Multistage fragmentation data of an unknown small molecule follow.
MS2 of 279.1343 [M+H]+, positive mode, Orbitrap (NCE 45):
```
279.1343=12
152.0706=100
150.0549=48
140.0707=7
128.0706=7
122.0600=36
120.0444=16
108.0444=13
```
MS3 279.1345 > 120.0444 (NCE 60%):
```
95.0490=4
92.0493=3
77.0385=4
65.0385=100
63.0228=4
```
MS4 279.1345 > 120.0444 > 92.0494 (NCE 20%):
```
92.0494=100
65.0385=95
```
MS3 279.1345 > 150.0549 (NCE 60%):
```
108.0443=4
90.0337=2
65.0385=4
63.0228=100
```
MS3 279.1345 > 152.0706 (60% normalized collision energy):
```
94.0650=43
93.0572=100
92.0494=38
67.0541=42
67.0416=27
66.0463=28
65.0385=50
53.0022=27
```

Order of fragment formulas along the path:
C14H19N2O4+ -(C7H13NO3)-> C7H6NO+ -(CO)-> C6H6N+
C14H19N2O4+ -(C6H11NO2)-> C8H8NO2+
C14H19N2O4+ -(C6H9NO2)-> C8H10NO2+
{"formula": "C14H18N2O4", "smiles": "COCc1cncc(C(=O)N2CCCC(C(=O)O)C2)c1"}
